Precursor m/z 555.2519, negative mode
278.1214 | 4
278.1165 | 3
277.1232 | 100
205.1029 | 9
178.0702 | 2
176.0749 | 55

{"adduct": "[2M-H]-", "formula": "C11H22N2O4S", "smiles": "CCC1CCN(S(=O)(=O)N(C)C(C)C(=O)O)CC1", "instrument": "Bruker timsTOF Pro 2", "collision_energy": "40 eV", "ccs": "223.3"}
